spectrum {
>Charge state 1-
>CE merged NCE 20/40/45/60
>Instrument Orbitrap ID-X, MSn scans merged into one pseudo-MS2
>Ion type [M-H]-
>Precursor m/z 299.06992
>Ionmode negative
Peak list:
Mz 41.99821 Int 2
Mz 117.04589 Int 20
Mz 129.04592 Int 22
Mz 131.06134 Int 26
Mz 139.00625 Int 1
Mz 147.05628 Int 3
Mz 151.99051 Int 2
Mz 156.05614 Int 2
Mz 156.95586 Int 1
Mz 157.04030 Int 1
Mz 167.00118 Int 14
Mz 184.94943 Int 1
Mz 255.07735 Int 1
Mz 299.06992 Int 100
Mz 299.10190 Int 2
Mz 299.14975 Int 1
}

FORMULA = C15H13ClN4O
SMILES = O=C(Cc1c[nH]c2ncccc12)NCc1cc(Cl)ccn1
